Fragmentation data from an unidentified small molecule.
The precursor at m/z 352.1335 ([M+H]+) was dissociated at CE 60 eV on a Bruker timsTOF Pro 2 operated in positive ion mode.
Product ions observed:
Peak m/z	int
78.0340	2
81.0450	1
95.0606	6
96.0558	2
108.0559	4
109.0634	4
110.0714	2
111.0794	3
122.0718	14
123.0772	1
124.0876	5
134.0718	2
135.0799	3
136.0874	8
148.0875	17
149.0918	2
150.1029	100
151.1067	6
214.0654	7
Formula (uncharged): C16H21N3O4S. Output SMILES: CCOc1ccc(OC(C)c2nnc3n2CCS(=O)(=O)CC3)cc1.
